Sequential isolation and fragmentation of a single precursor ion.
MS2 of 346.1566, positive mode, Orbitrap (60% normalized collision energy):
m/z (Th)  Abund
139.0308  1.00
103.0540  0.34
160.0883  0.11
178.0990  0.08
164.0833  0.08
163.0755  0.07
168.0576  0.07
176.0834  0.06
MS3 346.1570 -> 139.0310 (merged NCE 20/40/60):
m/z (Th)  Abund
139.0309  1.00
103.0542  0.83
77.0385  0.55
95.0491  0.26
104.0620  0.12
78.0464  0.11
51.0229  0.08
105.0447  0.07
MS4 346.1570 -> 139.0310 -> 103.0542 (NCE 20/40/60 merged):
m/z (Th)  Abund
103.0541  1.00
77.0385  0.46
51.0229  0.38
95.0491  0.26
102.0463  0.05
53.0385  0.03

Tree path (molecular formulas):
C20H25ClNO2+ -(C12H17NO2)-> C8H8Cl+ -(ClH)-> C8H7+
Which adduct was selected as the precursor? [M+H]+. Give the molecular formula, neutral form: C20H24ClNO2. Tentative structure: COc1cc2c(cc1OC)C(C)N(CCc1ccc(Cl)cc1)CC2. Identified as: 2-[2-(4-chlorophenyl)ethyl]-6,7-dimethoxy-1-methyl-1,2,3,4-tetrahydroisoquinoline.
